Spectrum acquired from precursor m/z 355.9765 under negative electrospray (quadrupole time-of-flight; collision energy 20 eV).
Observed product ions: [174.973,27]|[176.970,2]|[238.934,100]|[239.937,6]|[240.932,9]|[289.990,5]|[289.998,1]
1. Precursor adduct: [M-H]-
2. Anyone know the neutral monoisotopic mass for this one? 356.9841
3. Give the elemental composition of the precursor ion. C11H12Cl2NO6S-
4. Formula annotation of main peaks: 289.990 C10H9ClNO5S-, 238.934 C7H5Cl2O3S-, 174.973 C7H5Cl2O-
5. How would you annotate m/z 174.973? C7H5Cl2O-
6. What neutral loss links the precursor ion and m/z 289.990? CH3ClO
7. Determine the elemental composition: C11H13Cl2NO6S
8. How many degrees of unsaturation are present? 5
9. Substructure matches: ester, alcohol, methoxy, sulfonamide, benzene ring, aryl chloride
10. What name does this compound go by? methyl (2S)-2-(2,3-dichloro-4-methoxybenzenesulfonamido)-3-hydroxypropanoate
11. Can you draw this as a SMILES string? COC(=O)C(CO)NS(=O)(=O)c1ccc(OC)c(Cl)c1Cl
